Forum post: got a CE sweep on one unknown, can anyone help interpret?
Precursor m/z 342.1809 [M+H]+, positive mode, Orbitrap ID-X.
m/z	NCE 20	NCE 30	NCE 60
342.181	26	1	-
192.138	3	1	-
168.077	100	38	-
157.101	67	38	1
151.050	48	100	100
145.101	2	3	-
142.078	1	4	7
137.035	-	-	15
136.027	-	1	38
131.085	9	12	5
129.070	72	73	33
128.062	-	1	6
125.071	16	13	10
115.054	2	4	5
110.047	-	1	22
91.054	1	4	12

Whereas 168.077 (C7H10N3O2+) is the most intense fragment under gentle conditions, 151.050 (C7H7N2O2+) prevails under harsh ones.
Q: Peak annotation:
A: 168.077 C7H10N3O2+; 157.101 C12H13+; 151.050 C7H7N2O2+; 137.035 C6H5N2O2+; 136.027 C6H4N2O2+; 131.085 C10H11+; 129.070 C10H9+; 125.071 C6H9N2O+
Q: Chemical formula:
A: C19H23N3O3
Q: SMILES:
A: COc1ccc(NC(=O)NC(CC2CCOC2)c2ccccc2)cn1
